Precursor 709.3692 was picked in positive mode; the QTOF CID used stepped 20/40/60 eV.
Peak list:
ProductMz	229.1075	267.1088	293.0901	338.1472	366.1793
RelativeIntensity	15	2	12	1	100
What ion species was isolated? [2M+Na]+. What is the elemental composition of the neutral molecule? C19H25N3O3. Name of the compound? 2-[(5-cyclobutyl-1,3,4-oxadiazol-2-yl)methoxy]-5-methyl-N-(2-methylpropyl)benzamide. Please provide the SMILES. Cc1ccc(OCc2nnc(C3CCC3)o2)c(C(=O)NCC(C)C)c1.
